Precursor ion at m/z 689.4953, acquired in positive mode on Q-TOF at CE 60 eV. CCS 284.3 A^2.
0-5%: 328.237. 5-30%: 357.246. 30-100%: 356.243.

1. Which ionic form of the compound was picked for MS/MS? [2M+Na]+
2. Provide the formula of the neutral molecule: C18H31N5O
3. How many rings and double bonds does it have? 6
4. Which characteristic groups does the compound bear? amide, primary amine
5. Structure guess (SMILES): NCCn1cc(C(=O)NCC2(C3CCCCC3)CCCCC2)nn1
6. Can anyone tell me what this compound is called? 1-(2-aminoethyl)-N-({[1,1'-bi(cyclohexane)]-1-yl}methyl)-1H-1,2,3-triazole-4-carboxamide
